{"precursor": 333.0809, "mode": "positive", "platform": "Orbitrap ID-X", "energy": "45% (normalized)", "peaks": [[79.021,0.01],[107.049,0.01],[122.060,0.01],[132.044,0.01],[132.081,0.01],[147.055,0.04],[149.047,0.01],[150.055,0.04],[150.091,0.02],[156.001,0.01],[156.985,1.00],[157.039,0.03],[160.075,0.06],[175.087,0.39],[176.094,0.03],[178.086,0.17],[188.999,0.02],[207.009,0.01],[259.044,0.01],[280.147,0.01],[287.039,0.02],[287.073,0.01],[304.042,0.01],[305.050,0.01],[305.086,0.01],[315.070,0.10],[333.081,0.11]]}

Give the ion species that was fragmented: [M+H]+. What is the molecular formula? C17H14ClFN2O2. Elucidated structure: CCN1C(=O)Cc2cc(NC(=O)c3c(F)cccc3Cl)ccc21.
